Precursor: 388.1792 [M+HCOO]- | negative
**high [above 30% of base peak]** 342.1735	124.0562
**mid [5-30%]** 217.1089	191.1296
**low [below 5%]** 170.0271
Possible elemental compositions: C18H22FN5O (+0.5 ppm), C15H31F2NOS2 (-1.5 ppm), C10H26FN7O3S (+2.4 ppm); 19 CHNOPSFCl formulas within 5 ppm. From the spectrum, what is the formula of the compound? C18H22FN5O. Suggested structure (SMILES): Cc1ccc(NC(=O)Nc2c(C)nc(N3CCCC3)nc2C)cc1F. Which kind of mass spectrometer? Orbitrap ID-X. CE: NCE 15%.
